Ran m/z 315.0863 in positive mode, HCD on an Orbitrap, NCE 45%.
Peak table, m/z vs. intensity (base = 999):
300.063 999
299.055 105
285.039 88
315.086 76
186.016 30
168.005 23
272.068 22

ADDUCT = [M+H]+
FORMULA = C17H14O6
CLASS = Phenylpropanoids and polyketides > Isoflavonoids
GROUPS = phenol, methoxy, benzene ring
SMILES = COc1ccc(-c2coc3cc(O)c(OC)c(O)c3c2=O)cc1
NAME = Irisolidone
